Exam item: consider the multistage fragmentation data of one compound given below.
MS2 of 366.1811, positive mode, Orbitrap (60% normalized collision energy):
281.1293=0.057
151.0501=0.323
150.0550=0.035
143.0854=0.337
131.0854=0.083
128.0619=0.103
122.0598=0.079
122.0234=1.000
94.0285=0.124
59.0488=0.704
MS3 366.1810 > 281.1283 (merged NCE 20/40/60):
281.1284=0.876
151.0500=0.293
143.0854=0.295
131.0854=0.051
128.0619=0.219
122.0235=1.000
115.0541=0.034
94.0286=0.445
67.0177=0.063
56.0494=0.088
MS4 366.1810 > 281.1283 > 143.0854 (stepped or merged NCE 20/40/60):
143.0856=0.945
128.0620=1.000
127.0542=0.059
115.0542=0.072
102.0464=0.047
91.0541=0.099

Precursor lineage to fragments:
C21H24N3O3+ -(C4H7NO)-> C17H17N2O2+ -(C6H6N2O2)-> C11H11+
{"adduct": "[M+H]+", "formula": "C21H23N3O3", "smiles": "COCCOc1cc(C(=O)N2CCC(C#N)(c3ccccc3)CC2)ccn1", "name": "1-[2-(2-methoxyethoxy)pyridine-4-carbonyl]-4-phenylpiperidine-4-carbonitrile"}
